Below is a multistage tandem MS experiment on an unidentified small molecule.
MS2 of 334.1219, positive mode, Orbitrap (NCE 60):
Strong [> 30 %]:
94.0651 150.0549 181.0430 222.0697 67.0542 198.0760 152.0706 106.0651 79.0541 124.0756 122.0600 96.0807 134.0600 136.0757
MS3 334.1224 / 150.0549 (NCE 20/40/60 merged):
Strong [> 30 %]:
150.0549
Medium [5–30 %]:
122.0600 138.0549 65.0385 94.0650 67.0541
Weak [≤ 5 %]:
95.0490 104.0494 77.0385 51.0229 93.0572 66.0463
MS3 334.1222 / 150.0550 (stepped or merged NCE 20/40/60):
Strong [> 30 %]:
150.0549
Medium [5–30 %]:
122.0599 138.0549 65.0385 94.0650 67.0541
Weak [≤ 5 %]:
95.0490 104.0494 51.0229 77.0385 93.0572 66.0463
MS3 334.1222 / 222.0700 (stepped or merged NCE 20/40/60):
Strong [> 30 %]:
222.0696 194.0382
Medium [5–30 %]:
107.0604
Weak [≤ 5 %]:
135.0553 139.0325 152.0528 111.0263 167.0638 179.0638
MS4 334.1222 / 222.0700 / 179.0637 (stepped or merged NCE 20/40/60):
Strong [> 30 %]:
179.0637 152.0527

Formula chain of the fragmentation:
C16H20N3O3S+, minus C8H12N2OS gives C8H8NO2+
C16H20N3O3S+, minus C8H12N2OS gives C8H8NO2+
C16H20N3O3S+, minus C6H8O2 gives C10H12N3OS+, minus CHNO gives C9H11N2S+
adduct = [M+H]+
formula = C16H19N3O3S
smiles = O=C(Nc1nc2c(s1)CCCC2)c1coc(C2CCOCC2)n1
